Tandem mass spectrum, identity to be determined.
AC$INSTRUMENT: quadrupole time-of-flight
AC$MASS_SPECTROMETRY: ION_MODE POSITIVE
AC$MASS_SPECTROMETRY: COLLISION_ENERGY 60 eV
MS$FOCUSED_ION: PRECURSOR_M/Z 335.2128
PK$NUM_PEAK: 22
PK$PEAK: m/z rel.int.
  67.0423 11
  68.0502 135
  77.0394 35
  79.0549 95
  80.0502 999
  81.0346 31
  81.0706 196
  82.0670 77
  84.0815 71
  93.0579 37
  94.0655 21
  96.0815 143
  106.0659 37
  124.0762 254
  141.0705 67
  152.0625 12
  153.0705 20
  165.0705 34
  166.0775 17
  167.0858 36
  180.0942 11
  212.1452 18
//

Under [M+H]+, neutral M equals 335.2128 - 1.0073 = 334.2055 Da.
With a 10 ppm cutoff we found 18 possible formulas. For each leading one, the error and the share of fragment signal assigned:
C19H27FN2O2 -0.4 ppm, 80%
C22H26N2O +3.0 ppm, 84%
C12H24F2N8O +4.2 ppm, 81%
C14H30N4O3S +5.0 ppm, 77%
C19H30N2OS -7.1 ppm, 79%
C22H26N2O was retained as the molecular formula: +3.0 ppm, RDBE 11, best fragment agreement.
Fragment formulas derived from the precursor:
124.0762 C7H10NO+, loss of C15H17N
96.0815 C6H10N+, loss of C16H17NO
82.0670 C5H8N+, loss of C17H19NO
81.0706 C6H9+, loss of C16H18N2O
80.0502 C5H6N+, loss of C17H21NO
79.0549 C6H7+, loss of C16H20N2O
68.0502 C4H6N+, loss of C18H21NO
Possible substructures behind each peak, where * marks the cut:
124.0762 *C(=O)C1CC2CCC1N2
96.0815 *C1CC2CCC1N2
68.0502 *C1CCC(*)N1
Candidate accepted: O=C(C1CC2CCC1N2)N1CCC(c2cccc3ccccc23)CC1, C22H26N2O.
